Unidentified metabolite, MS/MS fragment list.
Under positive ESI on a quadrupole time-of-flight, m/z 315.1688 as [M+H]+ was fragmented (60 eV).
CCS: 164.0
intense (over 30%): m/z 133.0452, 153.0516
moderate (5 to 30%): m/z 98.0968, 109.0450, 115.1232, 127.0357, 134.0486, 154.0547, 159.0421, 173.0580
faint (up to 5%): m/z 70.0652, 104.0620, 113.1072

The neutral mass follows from [M+H]+ as 315.1688 - 1.0073 = 314.1615 Da.
32 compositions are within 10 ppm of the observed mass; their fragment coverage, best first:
C16H21F3N2O +2.9 ppm, 95%
C16H24F2N2S -4.1 ppm, 82%
C19H20F2N2 +6.6 ppm, 82%
C11H19FN8O2 +0.1 ppm, 69%
Note: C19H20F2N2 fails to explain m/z 159.0421, but C16H21F3N2O accounts for it as C8H6F3+.
Formula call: C16H21F3N2O | +2.9 ppm | RDBE 6
Annotated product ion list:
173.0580 C9H8F3+, loss of C7H14N2O
159.0421 C8H6F3+, loss of C8H16N2O
153.0516 C9H7F2+, loss of C7H15FN2O
133.0452 C9H6F+, loss of C7H16F2N2O
115.1232 C6H15N2+, loss of C10H7F3O
109.0450 C7H6F+, loss of C9H16F2N2O
98.0968 C6H12N+, loss of C10H10F3NO
Which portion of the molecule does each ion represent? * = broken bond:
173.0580 *CCc1ccc(C(F)(F)F)cc1
159.0421 *Cc1ccc(C(F)(F)F)cc1
115.1232 *N1CC(C)NC(C)C1
98.0968 *CC(C)NC(C)C*
Confirmed: CC1CN(C(=O)CCc2ccc(C(F)(F)F)cc2)CC(C)N1 (C16H21F3N2O).
